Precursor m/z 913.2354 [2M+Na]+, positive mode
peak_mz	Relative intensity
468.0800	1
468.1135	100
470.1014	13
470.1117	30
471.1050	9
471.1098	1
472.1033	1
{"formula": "C22H24ClN3O3S", "instrument": "Bruker timsTOF Pro 2", "collision_energy": "40 eV", "ccs": "282.3"}
